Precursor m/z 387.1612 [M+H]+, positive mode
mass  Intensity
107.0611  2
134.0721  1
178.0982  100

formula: C18H22N6O2S
smiles: OCCn1nc(-c2cccs2)cc1NCc1cnc(N2CCOCC2)nc1
instrument: Bruker timsTOF Pro 2
collision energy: 40 eV
ccs: 203.7
